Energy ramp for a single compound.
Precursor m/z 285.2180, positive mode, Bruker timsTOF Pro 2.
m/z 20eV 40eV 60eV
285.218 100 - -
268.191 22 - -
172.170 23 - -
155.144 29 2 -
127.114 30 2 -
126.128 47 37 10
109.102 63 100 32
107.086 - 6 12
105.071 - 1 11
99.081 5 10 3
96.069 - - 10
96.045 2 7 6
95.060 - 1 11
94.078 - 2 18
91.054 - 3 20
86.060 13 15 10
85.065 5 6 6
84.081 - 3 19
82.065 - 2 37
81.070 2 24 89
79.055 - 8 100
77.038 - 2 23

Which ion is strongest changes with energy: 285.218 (C15H29N2O3+) at the low end, 79.055 (C6H7+) at the high end.
1. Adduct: [M+H]+
2. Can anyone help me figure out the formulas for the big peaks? 268.191 C15H26NO3+, 172.170 C10H22NO+, 155.144 C10H19O+, 127.114 C8H15O+, 126.128 C8H16N+, 109.102 C8H13+, 107.086 C8H11+, 105.071 C8H9+
3. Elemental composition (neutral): C15H28N2O3
4. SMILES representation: CCOC1CC(NC(=O)C2(N)CC(O)C2)C1(CC)CC
5. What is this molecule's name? 1-amino-N-(3-ethoxy-2,2-diethylcyclobutyl)-3-hydroxycyclobutane-1-carboxamide
